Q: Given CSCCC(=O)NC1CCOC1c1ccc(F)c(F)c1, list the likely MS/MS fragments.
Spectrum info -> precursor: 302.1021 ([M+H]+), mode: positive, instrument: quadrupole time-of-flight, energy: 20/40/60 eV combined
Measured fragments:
+++ (>30%) at m/z 127.036 [C7H5F2+], 182.078 [C10H10F2N+], 200.089 [C10H12F2NO+], 302.103 [C14H18F2NO2S+].
++ (5-30%) at m/z 75.027 [C3H7S+], 103.022 [C4H7OS+], 145.045 [C7H7F2O+], 153.051 [C9H7F2+], 165.051 [C10H7F2+], 170.078 [C9H10F2N+], 183.066, 284.091 [C14H16F2NOS+].
